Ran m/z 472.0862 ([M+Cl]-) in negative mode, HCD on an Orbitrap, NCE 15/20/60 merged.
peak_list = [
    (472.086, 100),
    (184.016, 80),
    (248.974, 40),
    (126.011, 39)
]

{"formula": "C20H24ClN3O4S", "rdbe": "10", "groups": "amide, aniline nitrogen, sulfonamide, benzene ring, piperazine, aryl chloride", "smiles": "O=C(COc1ccc(Cl)cc1)NCCS(=O)(=O)N1CCN(c2ccccc2)CC1"}
